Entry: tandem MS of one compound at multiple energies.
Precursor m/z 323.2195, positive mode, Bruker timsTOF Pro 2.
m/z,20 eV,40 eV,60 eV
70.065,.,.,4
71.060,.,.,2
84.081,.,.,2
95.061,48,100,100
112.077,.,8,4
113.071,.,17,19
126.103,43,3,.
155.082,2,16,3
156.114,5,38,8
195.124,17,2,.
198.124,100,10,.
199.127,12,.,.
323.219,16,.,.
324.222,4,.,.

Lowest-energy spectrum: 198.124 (C9H16N3O2+) on top. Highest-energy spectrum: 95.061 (C5H7N2+) on top.
ADDUCT	[M+H]+
FRAGMENTS	198.124 C9H16N3O2+; 195.124 C9H15N4O+; 156.114 C7H14N3O+; 155.082 C7H11N2O2+; 126.103 C6H12N3+; 113.071 C5H9N2O+; 95.061 C5H7N2+
FORMULA	C15H26N6O2
SMILES	CC(=O)N1CCN(CCNC(=O)N(C)Cc2cnn(C)c2)CC1
